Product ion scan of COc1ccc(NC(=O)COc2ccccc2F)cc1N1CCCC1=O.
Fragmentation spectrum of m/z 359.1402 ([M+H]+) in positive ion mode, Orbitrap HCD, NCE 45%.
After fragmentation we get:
(69.0332, 0.08) C4H5O+
(97.0445, 0.04) C6H6F+
(125.0393, 0.10) C7H6FO+
(135.0677, 0.05) C8H9NO+
(148.0390, 0.20) C8H6NO2+
(163.0625, 1.00) C9H9NO2+
(176.0578, 0.04) C9H8N2O2+
(177.0659, 0.04) C9H9N2O2+
(191.0811, 0.15) C10H11N2O2+
(191.1176, 0.05) C11H15N2O+
(204.0891, 0.05) C11H12N2O2+
(205.0969, 0.06) C11H13N2O2+
(206.1049, 0.08) C11H14N2O2+
(215.0814, 0.05) C12H11N2O2+
(219.1127, 0.11) C12H15N2O2+
(230.1047, 0.13) C13H14N2O2+
(232.0841, 0.11) C12H12N2O3+
(247.1073, 0.09) C13H15N2O3+
(289.0982, 0.06) C15H14FN2O3+
(344.1165, 0.04) C18H17FN2O4+
